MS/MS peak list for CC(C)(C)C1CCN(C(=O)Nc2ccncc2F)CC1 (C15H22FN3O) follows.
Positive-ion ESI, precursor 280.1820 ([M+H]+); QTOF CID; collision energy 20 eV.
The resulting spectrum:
ms2 = [
    (114.036, 0.024),
    (139.031, 0.381, "C6H4FN2O+"),
    (142.160, 0.544, "C9H20N+"),
    (168.139, 0.130, "C10H18NO+"),
    (280.183, 1.000, "C15H23FN3O+")
]
Ion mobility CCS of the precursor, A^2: 173.3
